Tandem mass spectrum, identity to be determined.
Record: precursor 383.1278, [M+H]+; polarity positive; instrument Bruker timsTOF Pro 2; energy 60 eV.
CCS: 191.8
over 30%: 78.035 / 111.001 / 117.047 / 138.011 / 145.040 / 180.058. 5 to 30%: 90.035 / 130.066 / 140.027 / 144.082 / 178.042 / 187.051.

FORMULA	C20H19ClN4O2
SMILES	c1cc(Cl)cc(N2CCC(NC(=O)c3c(-c4ccccn4)noc3C)C2)c1
